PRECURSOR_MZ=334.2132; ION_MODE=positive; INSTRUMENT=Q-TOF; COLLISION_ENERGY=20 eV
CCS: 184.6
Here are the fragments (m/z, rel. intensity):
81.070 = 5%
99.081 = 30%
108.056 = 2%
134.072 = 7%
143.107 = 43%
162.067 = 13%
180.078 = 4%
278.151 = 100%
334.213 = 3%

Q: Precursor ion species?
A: [M+H]+
Q: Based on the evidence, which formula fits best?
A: C18H27N3O3
Q: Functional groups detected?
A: amide; nitrile
Q: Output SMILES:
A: CC(OCC1CCCCO1)C(=O)Nc1cc(C#N)cn1C(C)(C)C
